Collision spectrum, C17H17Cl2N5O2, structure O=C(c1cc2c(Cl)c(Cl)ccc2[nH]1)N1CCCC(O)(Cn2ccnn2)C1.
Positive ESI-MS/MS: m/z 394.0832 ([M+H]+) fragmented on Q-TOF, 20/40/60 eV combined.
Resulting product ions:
<Mz>96.0816 211.9671 394.0841 183.1247 156.9616 183.9723 209.1045 114.0918 85.0656 295.0405 110.0612 155.1177</Mz>
<relInt>100 47 26 24 21 19 9 8 5 4 4 4</relInt>
